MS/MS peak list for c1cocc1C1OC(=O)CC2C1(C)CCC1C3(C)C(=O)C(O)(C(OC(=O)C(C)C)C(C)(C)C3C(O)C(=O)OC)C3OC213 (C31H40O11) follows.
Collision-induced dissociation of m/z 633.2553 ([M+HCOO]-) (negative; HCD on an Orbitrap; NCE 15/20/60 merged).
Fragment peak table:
TALL [>30%]: 87.0447 155.0711 327.1208 467.1702 | MEDIUM [5-30%]: 499.1967
